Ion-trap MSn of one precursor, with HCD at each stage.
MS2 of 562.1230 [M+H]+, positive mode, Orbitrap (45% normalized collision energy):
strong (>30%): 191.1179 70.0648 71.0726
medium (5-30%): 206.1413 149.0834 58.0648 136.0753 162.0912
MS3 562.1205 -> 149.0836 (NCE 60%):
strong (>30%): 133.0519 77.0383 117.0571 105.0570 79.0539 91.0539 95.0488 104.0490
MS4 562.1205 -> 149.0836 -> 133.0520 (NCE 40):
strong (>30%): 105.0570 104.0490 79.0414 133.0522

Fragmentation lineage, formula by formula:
C23H29BrN7O3S+ -(C14H18BrN6O2S)-> C9H11NO+ -(CH4)-> C8H7NO+
formula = C23H28BrN7O3S
smiles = CNS(=O)(=O)c1ccccc1Nc1nc(Nc2ccc(N3CCN(C)CC3)cc2OC)ncc1Br
name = ALK inhibitor 1
